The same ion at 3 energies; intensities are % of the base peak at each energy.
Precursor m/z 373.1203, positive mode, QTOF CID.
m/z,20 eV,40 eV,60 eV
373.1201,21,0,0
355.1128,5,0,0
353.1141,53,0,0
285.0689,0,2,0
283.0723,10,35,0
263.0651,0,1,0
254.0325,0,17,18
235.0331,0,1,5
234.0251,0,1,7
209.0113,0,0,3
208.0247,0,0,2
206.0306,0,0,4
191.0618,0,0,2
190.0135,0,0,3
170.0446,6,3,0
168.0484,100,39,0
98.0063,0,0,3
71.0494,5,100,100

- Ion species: [M+H]+
- Anyone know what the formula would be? C17H19F3N2O2S
- Identify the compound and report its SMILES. CCOc1ccc(C(F)(F)F)cc1NCc1csc(C2CCCO2)n1
